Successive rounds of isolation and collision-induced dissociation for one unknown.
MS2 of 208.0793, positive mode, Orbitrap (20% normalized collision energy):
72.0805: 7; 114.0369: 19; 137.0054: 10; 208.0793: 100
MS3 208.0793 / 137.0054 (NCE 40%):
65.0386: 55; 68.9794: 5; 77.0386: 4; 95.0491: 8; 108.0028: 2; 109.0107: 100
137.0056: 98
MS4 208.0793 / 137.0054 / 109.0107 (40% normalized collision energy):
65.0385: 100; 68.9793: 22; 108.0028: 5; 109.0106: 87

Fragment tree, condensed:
C11H14NOS+, minus C4H9N gives C7H5OS+, minus CO gives C6H5S+
- which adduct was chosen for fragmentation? [M+H]+
- Which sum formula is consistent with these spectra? C11H13NOS
- Structure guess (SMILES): Oc1ccccc1C(=S)N1CCCC1
- Assigned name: K-Ras-IN-1
